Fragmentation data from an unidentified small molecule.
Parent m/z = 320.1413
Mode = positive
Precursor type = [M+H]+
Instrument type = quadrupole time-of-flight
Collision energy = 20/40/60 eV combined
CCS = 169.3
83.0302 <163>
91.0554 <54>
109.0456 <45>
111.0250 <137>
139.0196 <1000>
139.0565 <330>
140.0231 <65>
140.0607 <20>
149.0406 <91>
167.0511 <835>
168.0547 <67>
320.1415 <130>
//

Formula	C16H18FN3O3
Smiles	CCOc1c(F)cccc1C(=O)N1CCC(c2nc(C)no2)C1
